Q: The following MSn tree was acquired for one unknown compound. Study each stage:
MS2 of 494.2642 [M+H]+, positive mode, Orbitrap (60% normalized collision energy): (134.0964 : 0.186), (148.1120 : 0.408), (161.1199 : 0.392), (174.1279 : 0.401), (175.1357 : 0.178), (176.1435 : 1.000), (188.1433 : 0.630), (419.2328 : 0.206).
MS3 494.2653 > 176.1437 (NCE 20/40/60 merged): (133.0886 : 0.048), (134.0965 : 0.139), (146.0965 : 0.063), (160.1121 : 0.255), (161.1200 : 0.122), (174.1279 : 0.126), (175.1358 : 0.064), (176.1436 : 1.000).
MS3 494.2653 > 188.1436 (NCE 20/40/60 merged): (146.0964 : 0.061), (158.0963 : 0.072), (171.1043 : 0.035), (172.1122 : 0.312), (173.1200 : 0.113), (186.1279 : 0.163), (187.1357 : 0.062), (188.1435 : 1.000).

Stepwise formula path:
C28H36N3O5+ -(C16H18N2O5)-> C12H18N+
C28H36N3O5+ -(C15H18N2O5)-> C13H18N+
{"formula": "C28H35N3O5", "smiles": "CN1C(=O)C23CC4C1(CN2CCC3(C)O)CC1(C(=O)Nc2c1ccc1c2OC=CC(C)(C)O1)C4(C)C", "name": "Paraherquamide", "main_genus": "Penicillium"}
